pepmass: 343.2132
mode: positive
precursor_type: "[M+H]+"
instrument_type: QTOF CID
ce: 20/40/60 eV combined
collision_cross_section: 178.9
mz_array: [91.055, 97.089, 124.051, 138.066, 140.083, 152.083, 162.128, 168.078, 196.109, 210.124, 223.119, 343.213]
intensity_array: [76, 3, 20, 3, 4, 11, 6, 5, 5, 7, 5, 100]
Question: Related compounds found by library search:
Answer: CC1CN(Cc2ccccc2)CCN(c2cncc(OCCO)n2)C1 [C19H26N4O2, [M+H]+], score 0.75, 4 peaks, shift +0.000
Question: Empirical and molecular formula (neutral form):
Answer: C19H26N4O2
Question: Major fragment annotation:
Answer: 152.083 C7H10N3O+; 124.051 C5H6N3O+; 91.055 C7H7+
Question: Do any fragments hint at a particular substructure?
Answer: 91.055 = benzyl/tropylium
Question: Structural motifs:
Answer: alcohol; tertiary amine; benzene ring
Question: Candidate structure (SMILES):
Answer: CC1CN(Cc2ccccc2)CCCN1c1cncc(OCCO)n1
